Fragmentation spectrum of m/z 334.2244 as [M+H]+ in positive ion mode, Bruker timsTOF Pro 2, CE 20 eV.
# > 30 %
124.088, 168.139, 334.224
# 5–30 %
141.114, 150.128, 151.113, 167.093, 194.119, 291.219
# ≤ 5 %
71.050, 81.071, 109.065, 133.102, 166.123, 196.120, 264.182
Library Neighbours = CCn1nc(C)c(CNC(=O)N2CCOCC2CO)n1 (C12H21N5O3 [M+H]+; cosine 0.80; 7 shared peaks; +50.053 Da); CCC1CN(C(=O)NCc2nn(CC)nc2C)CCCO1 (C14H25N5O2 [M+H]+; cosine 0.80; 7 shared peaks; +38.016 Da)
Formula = C17H27N5O2
Fragments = 168.139 C10H18NO+; 151.113 C10H15O+; 124.088 C6H10N3+
Smiles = CCn1nc(C)c(CNC(=O)N2CC3(CCC3)C2C2CCCO2)n1
